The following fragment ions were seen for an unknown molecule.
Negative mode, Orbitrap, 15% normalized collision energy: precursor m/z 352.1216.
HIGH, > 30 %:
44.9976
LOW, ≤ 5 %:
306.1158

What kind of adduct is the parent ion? [M+HCOO]-
Write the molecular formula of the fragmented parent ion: C17H22NO5S-
Major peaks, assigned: 306.1158 C16H20NO3S-
The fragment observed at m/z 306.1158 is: C16H20NO3S-
Assigned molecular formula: C16H21NO3S
Substructures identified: amide, alcohol, furan, thiophene
Annotation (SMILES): Cc1cc(C(=O)NCCC(CCO)c2cccs2)c(C)o1
